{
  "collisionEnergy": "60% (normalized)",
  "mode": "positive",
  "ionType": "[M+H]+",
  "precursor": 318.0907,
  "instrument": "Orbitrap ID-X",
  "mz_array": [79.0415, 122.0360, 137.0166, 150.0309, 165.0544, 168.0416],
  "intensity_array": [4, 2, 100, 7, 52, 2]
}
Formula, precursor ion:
C15H16N3O3S+
Anyone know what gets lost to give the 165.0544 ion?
C6H7N3S
Give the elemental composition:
C15H15N3O3S
Unsaturation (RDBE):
10
Suggested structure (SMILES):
COc1cccc(OC)c1C(=O)NC(=S)Nc1cccnc1
Best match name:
2,6-dimethoxy-N-(pyridin-3-ylcarbamothioyl)benzamide
